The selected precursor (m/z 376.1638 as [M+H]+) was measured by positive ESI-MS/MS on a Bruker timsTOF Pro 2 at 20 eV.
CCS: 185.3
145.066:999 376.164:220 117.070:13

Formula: C20H20F3N3O
Rdbe: 11
Smiles: O=C(c1ccc2c(c1)CCC2)N1CCN(c2ccc(C(F)(F)F)cn2)CC1
